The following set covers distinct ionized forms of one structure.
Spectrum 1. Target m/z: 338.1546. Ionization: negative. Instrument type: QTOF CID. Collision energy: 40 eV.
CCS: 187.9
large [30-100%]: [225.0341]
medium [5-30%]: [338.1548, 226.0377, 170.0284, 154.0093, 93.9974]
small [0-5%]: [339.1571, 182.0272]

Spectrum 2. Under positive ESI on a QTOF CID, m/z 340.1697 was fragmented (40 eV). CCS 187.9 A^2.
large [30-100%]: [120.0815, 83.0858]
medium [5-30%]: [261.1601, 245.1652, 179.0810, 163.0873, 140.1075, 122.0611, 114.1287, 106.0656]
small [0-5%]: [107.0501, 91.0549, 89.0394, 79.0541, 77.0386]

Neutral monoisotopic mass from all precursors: 339.1619 from 338.1546 as [M-H]-, 339.1624 from 340.1697 as [M+H]+.
Q: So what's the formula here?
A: C16H25N3O3S
Q: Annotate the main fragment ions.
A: from the [M-H]- precursor, 225.0341 C9H9N2O3S-; 170.0284 C7H8NO2S-; 93.9974 CH4NO2S-
Q: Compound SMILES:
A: CNS(=O)(=O)c1ccc(CNC(=O)N(C)CC2CCCC2)cc1
Q: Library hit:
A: 3-(cyclopentylmethyl)-3-methyl-1-{[4-(methylsulfamoyl)phenyl]methyl}urea
